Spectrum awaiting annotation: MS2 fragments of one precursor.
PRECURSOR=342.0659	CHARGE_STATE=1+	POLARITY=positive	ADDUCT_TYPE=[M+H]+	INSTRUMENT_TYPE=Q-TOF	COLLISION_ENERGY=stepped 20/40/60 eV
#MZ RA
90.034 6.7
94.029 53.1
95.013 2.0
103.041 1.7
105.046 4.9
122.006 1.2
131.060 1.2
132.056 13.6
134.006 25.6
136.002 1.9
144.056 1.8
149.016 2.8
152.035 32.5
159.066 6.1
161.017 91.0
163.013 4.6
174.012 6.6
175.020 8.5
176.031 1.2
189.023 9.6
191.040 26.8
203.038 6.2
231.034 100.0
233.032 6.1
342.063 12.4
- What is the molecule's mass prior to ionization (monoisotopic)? 341.0583
- Formula, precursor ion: C15H12N5O3S+
- Key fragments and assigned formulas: 231.034 C10H7N4OS+; 203.038 C9H7N4S+; 191.040 C8H7N4S+; 189.023 C8H5N4S+; 174.012 C8H4N3S+; 159.066 C8H7N4+; 152.035 C7H6NO3+; 94.029 C5H4NO+
- How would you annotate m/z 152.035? C7H6NO3+
- Loss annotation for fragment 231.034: C5H5NO2
- From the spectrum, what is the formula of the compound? C15H11N5O3S
- Unsaturation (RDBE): 13
- Substructure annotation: amide; thioether; benzene ring; furan; imidazole
- Candidate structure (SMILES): O=C(CSc1n[nH]c2nc3ccccc3n12)NC(=O)c1ccco1
